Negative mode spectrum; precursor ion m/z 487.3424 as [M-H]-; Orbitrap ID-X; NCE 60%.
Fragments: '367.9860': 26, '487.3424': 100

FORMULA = C30H48O5
